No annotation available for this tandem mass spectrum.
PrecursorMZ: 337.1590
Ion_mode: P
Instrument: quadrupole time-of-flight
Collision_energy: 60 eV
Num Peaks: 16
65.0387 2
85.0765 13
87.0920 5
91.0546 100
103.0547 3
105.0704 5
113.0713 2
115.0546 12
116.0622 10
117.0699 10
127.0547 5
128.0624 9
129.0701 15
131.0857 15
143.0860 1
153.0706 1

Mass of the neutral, [M+H]+ basis: 337.1590 - 1.0073 = 336.1517 Da
For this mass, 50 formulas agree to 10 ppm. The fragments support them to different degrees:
C17H22ClFN4 +0.1 ppm, 99%
C15H18F2N6O +2.1 ppm, 100%
C17H24N2O3S +2.9 ppm, 100%
C15H21FN6S -4.5 ppm, 99%
C18H17FN6 +5.5 ppm, 99%
No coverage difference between C17H24N2O3S and C15H18F2N6O was observed; formula = C17H24N2O3S (+2.9 ppm, RDBE 7).
Explaining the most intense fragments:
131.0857 C10H11+, loss of C7H14N2O3S
129.0701 C10H9+, loss of C7H16N2O3S
115.0546 C9H7+, loss of C8H18N2O3S
91.0546 C7H7+, loss of C10H18N2O3S; benzyl/tropylium
85.0765 C4H9N2+, loss of C13H16O3S
The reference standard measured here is rac-2-[(1R,2R)-2-benzylcyclopropyl]-1-(4-methanesulfonylpiperazin-1-yl)ethan-1-one, C17H24N2O3S, CS(=O)(=O)N1CCN(C(=O)CC2CC2Cc2ccccc2)CC1.
